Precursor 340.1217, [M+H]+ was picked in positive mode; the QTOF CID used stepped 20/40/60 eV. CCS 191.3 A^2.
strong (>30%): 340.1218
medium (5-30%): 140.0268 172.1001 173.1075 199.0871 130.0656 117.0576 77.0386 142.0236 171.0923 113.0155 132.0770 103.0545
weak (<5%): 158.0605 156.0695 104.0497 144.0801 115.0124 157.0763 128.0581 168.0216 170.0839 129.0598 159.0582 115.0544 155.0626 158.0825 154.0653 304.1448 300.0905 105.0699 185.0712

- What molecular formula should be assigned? C19H18ClN3O
- What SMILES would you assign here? Cc1ccc(NC(=O)c2ccc(-n3nc(C)cc3C)cc2)c(Cl)c1
